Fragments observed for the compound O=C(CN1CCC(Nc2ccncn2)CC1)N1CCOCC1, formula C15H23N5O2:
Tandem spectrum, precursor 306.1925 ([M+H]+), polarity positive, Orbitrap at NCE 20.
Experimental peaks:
96.0806/4
148.0867/6
191.1289/10
211.1440/8
306.1919/100
